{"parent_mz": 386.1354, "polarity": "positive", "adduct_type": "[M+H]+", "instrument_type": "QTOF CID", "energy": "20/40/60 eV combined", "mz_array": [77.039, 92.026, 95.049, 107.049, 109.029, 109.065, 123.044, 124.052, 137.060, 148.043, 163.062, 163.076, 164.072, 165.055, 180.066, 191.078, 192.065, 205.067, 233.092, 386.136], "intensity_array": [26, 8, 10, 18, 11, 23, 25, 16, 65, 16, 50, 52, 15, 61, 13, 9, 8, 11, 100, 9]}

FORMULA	C19H19N3O6
DIAGNOSTIC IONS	77.039 = phenyl
SMILES	COc1ccc(OCC(=O)Nc2nonc2-c2ccc(OC)c(OC)c2)cc1
